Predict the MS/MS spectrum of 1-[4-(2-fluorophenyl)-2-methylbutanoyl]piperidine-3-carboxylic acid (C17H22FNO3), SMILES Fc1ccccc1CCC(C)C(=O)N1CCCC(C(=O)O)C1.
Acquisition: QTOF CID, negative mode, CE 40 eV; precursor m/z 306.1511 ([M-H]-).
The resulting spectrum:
STRONG: m/z 72.046 [C3H6NO-]; 140.109 [C8H14NO-]
MEDIUM: m/z 128.072 [C6H10NO2-]
WEAK: m/z 174.092 [C11H12NO-]; 132.045; 200.109
